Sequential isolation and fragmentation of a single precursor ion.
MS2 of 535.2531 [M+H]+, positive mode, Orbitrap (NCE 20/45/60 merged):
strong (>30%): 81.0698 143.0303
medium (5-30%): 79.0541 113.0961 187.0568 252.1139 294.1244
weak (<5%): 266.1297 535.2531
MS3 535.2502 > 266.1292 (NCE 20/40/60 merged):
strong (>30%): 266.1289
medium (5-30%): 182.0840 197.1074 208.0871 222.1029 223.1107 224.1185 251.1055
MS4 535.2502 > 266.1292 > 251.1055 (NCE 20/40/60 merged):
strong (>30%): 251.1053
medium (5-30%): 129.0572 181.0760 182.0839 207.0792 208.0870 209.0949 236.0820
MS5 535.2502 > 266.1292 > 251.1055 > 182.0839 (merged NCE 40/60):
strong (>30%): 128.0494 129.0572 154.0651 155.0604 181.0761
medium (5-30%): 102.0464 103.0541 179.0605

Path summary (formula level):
C30H33F2N4O3+ -(C14H17F2NO2)-> C16H16N3O+ -(CH3)-> C15H13N3O+
Provide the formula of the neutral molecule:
C30H32F2N4O3
Give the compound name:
Inobrodib
Give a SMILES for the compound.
COC1CCC(n2c(C3CCCC(=O)N3c3ccc(F)c(F)c3)nc3cc(-c4c(C)noc4C)ccc32)CC1
